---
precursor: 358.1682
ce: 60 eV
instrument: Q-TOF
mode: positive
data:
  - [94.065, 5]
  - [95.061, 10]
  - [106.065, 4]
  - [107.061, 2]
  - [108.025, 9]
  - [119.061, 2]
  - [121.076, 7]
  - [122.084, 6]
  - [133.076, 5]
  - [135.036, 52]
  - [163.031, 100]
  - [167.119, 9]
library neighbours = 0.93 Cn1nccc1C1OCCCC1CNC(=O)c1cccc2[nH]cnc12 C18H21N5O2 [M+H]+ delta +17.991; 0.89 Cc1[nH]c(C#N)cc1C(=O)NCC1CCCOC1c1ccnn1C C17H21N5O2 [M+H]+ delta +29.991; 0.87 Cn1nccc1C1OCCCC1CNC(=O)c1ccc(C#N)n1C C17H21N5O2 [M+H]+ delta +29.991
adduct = [M+H]+
candidate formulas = C18H20FN5O2 (+2.3 ppm), C17H25ClFN3O2 (-2.8 ppm), C13H26F2N3O4P (-5.5 ppm), C13H20F5N5O (+5.9 ppm); 53 CHNOPSFCl formulas within 10 ppm
formula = C18H20FN5O2
smiles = c1(C2OCCCC2CNC(=O)c2cc(F)cc3[nH]cnc23)ccnn1C
